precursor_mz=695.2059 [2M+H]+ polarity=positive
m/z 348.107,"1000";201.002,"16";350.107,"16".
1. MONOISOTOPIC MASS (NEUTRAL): 347.0991
2. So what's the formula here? C18H18FNO3S
3. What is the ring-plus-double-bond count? 10
4. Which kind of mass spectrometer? Bruker timsTOF Pro 2
5. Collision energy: 40 eV
6. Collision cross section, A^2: 255.4
